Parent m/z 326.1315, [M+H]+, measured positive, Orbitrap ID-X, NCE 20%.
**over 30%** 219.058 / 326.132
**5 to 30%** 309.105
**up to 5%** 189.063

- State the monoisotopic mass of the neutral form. 325.1249
- Which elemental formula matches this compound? C18H19N3OS
- What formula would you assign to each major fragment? 309.105 C18H17N2OS+; 219.058 C11H11N2OS+
- What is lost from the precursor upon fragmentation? H3N (ammonia) to 309.105
- Connectivity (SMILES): O=c1[nH]c(CNc2ccc(C)cc2)nc2sc3c(c12)CCCC3
- State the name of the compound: 2-(4-toluidinomethyl)-5,6,7,8-tetrahydro[1]benzothieno[2,3-d]pyrimidin-4-ol
